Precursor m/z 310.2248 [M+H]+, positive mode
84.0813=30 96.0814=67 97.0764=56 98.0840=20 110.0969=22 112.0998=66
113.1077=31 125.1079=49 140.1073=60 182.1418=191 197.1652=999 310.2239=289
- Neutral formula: C15H27N5O2
- Proposed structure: CC1CN(C2CCOCC2)CCN1Cc1nc(N(C)C)no1
- MS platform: Bruker timsTOF Pro 2
- Which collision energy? stepped 20/40/60 eV
- Collision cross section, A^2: 174.6
